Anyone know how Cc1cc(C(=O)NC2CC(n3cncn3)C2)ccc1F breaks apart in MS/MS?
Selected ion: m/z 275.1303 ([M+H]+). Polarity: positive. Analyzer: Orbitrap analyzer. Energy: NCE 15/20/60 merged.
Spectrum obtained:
83.0288 [2] 109.0444 [26] 127.0549 [11] 137.0394 [75] 137.0502 [15] 206.0974 [100] 275.1305 [4]
